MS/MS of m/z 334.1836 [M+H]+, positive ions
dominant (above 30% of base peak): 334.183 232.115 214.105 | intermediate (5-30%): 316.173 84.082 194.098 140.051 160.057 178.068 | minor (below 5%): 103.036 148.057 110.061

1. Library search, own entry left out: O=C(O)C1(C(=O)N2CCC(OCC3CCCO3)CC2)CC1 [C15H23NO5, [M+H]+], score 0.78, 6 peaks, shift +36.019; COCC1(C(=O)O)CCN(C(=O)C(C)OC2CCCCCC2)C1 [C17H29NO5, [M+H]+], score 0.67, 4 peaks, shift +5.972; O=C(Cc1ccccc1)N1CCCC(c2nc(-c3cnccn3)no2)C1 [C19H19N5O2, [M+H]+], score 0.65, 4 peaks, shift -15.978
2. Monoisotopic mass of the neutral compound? 333.1752
3. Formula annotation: C16H25F2NO4
4. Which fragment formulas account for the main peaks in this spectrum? 316.173 C16H24F2NO3+; 232.115 C11H16F2NO2+; 214.105 C11H14F2NO+; 194.098 C8H14F2NO2+; 178.068 C7H10F2NO2+; 160.057 C7H8F2NO+; 103.036 C5H5F2+; 84.082 C5H10N+
5. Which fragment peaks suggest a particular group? 84.082 = tetrahydropyridinium (piperidine type)
6. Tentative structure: C1CCC1(O)C(F)(F)C(=O)N1CCC(OCC2CCOC2)CC1
7. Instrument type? Bruker timsTOF Pro 2
8. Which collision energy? 20/40/60 eV combined
9. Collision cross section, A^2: 164.8
